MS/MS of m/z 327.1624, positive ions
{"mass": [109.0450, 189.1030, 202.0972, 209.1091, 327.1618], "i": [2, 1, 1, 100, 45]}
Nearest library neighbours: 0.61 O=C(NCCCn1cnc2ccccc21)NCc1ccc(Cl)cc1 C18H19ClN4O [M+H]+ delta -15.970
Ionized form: [M+H]+
Give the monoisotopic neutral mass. 326.1543
Molecular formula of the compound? C18H19FN4O
Major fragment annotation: 209.1091 C11H14FN2O+
Output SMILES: c1ccc2c(c1)ncn2CCCNC(=O)NCc1ccc(F)cc1
Which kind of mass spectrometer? Bruker timsTOF Pro 2
CE: 20 eV
Collision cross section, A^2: 175.1
